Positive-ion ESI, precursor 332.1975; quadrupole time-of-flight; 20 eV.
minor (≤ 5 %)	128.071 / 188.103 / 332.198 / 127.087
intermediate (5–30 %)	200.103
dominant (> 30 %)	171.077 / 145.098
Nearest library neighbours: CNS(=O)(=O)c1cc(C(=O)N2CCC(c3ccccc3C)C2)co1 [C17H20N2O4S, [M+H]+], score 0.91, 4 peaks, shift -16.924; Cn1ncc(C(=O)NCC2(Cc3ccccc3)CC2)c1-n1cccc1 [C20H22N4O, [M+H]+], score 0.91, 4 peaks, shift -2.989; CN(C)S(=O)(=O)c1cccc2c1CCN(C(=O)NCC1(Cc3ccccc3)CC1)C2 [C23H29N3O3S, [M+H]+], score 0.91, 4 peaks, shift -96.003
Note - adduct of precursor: [M+H]+
Deduce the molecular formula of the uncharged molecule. C18H25N3O3
What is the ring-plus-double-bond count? 8
Can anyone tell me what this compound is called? rac-(3R,4S)-3-(carbamoylmethyl)-4-hydroxy-N-[2-(1-phenylcyclopropyl)ethyl]pyrrolidine-1-carboxamide
Give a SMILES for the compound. NC(=O)CC1CN(C(=O)NCCC2(c3ccccc3)CC2)CC1O
